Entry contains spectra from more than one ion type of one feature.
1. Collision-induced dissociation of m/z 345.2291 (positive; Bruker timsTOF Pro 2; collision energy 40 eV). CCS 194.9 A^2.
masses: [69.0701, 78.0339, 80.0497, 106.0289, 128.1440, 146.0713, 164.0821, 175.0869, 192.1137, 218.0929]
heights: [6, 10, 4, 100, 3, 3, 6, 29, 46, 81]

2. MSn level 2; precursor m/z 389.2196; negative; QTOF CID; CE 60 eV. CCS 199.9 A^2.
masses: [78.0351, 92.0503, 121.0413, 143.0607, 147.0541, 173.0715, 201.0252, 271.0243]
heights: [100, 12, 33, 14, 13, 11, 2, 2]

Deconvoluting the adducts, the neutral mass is 344.2218 from 345.2291 as [M+H]+, 344.2214 from 389.2196 as [M+HCOO]-.
{"formula": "C19H28N4O2", "fragments": "from the [M+H]+ precursor, 218.0929 C11H12N3O2+, 192.1137 C10H14N3O+, 175.0869 C10H11N2O+, 106.0289 C6H4NO+, 78.0339 C5H4N+", "smiles": "O=C(NCCC1CCCCC1)NC1CCN(C(=O)c2ccncc2)C1"}
